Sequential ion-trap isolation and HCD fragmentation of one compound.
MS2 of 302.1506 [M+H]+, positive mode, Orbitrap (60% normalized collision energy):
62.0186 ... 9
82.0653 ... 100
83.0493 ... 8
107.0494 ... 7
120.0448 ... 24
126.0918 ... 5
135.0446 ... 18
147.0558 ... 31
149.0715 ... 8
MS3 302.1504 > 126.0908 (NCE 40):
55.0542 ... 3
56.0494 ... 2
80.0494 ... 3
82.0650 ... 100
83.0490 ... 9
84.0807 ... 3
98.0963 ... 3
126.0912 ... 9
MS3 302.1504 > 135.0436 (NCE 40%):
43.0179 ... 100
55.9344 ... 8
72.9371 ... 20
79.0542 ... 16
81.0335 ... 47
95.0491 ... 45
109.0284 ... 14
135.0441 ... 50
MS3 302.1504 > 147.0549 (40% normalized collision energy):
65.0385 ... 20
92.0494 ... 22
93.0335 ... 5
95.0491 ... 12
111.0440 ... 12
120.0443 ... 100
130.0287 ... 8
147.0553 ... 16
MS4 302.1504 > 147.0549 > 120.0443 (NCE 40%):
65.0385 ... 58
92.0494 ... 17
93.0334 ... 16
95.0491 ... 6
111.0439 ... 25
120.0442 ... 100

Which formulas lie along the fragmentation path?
C16H20N3O3+ -(C8H13N3O)-> C8H7O2+
C16H20N3O3+ -(C8H13NO2)-> C8H7N2O+ -(CHN)-> C7H6NO+
So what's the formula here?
C16H19N3O3
Identify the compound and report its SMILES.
c1ccc2c(c1)OCC(c1noc(CC3CCNCC3)n1)O2
